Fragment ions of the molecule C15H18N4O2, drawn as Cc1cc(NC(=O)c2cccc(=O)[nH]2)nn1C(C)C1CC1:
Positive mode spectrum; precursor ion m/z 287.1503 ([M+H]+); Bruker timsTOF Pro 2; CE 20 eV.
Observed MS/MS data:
| m/z | rel. int. | ion |
|---|---|---|
| 69.0706 | 21 | C5H9+ |
| 122.0243 | 54 | C6H4NO2+ |
| 201.0776 | 174 | C10H9N4O+ |
| 219.0882 | 999 | C10H11N4O2+ |
| 269.1410 | 125 | C15H17N4O+ |
| 287.1512 | 460 | C15H19N4O2+ |
